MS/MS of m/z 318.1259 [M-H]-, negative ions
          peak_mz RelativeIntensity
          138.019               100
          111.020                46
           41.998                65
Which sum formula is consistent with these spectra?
C16H18FN3O3
Annotated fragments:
138.019 C6H4NO3-; 111.020 C4H3N2O2-; 41.998 CNO-
What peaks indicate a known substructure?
41.998 = cyanate
Substructure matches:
amide; lactam; benzene ring; aryl fluoride
In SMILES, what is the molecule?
O=C(NCC(=O)N1CCC1)C1CC(=O)N(c2ccc(F)cc2)C1
Give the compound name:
N-[2-(azetidin-1-yl)-2-oxoethyl]-1-(4-fluorophenyl)-5-oxopyrrolidine-3-carboxamide
MS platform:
Orbitrap ID-X
CE:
60% (normalized)
